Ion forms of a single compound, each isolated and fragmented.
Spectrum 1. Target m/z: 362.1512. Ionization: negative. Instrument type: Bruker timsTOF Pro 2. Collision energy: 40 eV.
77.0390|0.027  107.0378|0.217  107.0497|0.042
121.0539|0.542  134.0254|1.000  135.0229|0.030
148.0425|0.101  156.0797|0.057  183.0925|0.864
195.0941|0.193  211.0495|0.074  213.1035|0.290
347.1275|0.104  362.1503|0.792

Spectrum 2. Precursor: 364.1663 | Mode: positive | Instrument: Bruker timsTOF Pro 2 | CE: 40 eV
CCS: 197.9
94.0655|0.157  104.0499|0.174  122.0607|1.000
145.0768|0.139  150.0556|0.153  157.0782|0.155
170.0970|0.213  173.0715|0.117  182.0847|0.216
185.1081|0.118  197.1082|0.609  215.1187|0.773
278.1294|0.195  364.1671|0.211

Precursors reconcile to 363.1585 from 362.1512 as [M-H]-; 363.1590 from 364.1663 as [M+H]+.
What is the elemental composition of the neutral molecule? C21H21N3O3
Exercise: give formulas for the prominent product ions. from the [M-H]- precursor, 213.1035 C13H13N2O-; 183.0925 C12H11N2-; 134.0254 C7H4NO2-; 121.0539 C7H7NO-; 107.0378 C6H5NO-
Propose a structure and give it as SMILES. Cc1cc(NC(=O)C2CCOC2c2cnn(-c3ccccc3)c2)ccc1O
